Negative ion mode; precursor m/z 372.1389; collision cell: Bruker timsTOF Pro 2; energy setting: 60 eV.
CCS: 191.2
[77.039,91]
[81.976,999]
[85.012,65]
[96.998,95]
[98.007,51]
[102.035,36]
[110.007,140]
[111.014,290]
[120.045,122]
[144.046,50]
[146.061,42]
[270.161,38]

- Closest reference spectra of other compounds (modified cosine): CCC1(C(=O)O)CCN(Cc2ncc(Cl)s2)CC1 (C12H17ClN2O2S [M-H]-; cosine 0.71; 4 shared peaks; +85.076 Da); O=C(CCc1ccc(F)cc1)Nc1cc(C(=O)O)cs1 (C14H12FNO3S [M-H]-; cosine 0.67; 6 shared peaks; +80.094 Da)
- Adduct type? [M-H]-
- Which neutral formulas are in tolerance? C19H23N3O3S (+0.4 ppm), C27H19NO (-1.3 ppm), C17H20FN7S (-6.2 ppm); 86 CHNOPSFCl formulas within 10 ppm
- Molecular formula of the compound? C19H23N3O3S
- Fragment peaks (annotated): 120.045 C7H6NO-, 110.007 C5H4NS-, 81.976 C3NS-
- Tentative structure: Cc1ncsc1CN(C)CC1CCN(C(=O)c2cccc(C(=O)O)c2)C1
